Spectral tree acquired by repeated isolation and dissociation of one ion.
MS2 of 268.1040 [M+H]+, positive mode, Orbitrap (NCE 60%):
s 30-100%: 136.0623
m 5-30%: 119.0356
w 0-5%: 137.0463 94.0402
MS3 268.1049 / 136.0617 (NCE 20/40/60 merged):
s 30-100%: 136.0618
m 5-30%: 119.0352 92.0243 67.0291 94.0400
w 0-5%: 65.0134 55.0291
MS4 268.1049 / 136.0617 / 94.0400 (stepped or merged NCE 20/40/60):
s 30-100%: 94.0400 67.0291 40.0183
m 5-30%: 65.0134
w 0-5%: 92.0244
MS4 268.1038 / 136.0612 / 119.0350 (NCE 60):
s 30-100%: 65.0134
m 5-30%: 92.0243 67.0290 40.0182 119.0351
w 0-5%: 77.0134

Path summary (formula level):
C10H14N5O4+, minus C5H8O4 gives C5H6N5+, minus CH2N2 gives C4H4N3+
C10H14N5O4+, minus C5H8O4 gives C5H6N5+, minus H3N gives C5H3N4+
Assigned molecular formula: C10H13N5O4
Molecule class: Purine nucleosides
What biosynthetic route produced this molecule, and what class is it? Carbohydrates / Nucleosides / Purine nucleos(t)ides
Suggested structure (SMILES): Nc1ncnc2c1ncn2C1OC(CO)C(O)C1O
